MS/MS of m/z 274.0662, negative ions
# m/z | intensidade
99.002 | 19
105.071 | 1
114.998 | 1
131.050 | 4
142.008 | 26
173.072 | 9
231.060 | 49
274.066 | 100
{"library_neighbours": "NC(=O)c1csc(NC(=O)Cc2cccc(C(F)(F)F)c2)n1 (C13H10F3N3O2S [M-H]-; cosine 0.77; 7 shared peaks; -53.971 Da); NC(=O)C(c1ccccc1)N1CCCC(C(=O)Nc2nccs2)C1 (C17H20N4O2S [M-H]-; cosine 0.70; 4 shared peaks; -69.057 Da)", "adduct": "[M-H]-", "formula": "C13H13N3O2S", "fragments": "231.060 C12H11N2OS-, 142.008 C4H4N3OS-, 131.050 C9H7O-, 99.002 C3H3N2S-", "smiles": "Cc1ccccc1CC(=O)Nc1nc(C(N)=O)cs1", "name": "2-[2-(2-methylphenyl)acetamido]-1,3-thiazole-4-carboxamide", "instrument": "Bruker timsTOF Pro 2", "collision_energy": "20 eV"}
